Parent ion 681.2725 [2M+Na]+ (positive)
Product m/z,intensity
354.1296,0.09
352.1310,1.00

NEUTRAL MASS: 329.1409
FORMULA: C14H23N3O4S
INSTRUMENT: Bruker timsTOF Pro 2
COLLISION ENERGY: 20/40/60 eV combined
CCS: 253.0
